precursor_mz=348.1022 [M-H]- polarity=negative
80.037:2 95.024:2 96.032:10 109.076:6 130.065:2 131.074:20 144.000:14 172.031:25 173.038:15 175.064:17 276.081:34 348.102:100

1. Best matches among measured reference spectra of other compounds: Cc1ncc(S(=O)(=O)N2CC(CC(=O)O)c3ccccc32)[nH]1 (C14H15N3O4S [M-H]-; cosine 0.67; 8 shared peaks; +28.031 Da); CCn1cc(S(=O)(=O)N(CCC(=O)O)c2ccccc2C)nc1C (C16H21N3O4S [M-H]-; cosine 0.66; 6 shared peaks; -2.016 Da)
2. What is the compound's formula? C16H19N3O4S
3. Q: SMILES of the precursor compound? CCn1cc(S(=O)(=O)N2CCCc3c(C(=O)O)cccc32)nc1C
4. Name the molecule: 1-[(1-ethyl-2-methyl-1H-imidazol-4-yl)sulfonyl]-1,2,3,4-tetrahydroquinoline-5-carboxylic acid
5. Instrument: Bruker timsTOF Pro 2
6. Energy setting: 20/40/60 eV combined
7. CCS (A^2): 182.9
